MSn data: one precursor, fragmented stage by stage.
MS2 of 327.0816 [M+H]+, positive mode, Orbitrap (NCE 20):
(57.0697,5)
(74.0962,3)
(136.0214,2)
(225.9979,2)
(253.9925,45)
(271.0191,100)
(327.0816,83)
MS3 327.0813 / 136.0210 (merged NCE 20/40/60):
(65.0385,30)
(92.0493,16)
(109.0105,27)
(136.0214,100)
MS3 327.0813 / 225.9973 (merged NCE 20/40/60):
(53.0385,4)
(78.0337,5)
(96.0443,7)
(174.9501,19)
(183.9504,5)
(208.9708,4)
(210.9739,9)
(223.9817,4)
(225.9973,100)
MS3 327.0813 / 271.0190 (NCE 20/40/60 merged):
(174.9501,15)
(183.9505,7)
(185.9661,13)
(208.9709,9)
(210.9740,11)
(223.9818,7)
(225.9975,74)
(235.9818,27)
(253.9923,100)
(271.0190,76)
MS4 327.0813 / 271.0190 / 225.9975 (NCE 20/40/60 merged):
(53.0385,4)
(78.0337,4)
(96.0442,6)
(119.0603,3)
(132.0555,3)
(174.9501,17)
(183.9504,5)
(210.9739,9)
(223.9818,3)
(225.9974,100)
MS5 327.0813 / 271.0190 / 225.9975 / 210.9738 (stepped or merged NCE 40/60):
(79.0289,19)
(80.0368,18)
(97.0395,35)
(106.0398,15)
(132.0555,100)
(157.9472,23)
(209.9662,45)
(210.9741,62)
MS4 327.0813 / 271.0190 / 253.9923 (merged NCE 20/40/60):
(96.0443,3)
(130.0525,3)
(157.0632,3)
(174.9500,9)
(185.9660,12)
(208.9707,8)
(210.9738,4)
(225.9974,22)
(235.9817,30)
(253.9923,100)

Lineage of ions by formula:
C13H20BrN4O+, minus C5H11NO gives C8H9BrN3+
C13H20BrN4O+, minus C4H8 gives C9H12BrN4O+, minus CH3NO gives C8H9BrN3+, minus CH3 gives C7H6BrN3+
C13H20BrN4O+, minus C4H8 gives C9H12BrN4O+, minus H3N gives C9H9BrN3O+
1. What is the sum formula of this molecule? C13H19BrN4O
2. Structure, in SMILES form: CC(C)(C)NC(=O)C1CCN(c2ncc(Br)cn2)C1
